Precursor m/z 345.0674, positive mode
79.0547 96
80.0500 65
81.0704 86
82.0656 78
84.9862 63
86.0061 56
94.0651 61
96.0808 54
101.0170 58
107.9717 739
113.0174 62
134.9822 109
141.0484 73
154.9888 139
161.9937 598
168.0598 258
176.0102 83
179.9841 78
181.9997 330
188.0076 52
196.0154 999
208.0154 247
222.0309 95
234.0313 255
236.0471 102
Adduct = [M+H]+
Candidate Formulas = C14H23Cl2FS2 (-0.3 ppm), C11H15ClF6O3 (-3.7 ppm), C10H15F3N4O2S2 (+3.7 ppm), C14H20Cl2F2OS (+6.2 ppm), C11H16F3N2O3PS (+8.7 ppm); 118 CHNOPSFCl formulas within 10 ppm
Formula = C10H15F3N4O2S2
Smiles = CS(=O)(=O)NCC1CCCN(c2nc(C(F)(F)F)ns2)C1
Instrument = Bruker timsTOF Pro 2
Collision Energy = 60 eV
Ccs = 162.7
